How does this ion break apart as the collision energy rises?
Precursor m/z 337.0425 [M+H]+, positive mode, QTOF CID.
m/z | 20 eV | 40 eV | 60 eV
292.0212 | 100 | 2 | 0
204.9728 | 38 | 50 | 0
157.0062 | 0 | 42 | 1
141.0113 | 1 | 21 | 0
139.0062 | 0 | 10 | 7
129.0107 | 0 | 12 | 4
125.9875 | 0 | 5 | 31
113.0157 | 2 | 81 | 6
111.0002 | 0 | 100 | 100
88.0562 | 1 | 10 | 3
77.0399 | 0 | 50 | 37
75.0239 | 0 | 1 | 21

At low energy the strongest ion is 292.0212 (C11H12ClFNO3S+), but at high energy 111.0002 (C6H4Cl+) outgrows it.
fragments: 292.0212 C11H12ClFNO3S+; 129.0107 C6H6ClO+; 113.0157 C6H6Cl+; 111.0002 C6H4Cl+; 88.0562 C4H7FN+
formula: C12H14ClFN2O4S
smiles: COc1ccc(Cl)cc1S(=O)(=O)N1CC(F)CC1C(N)=O
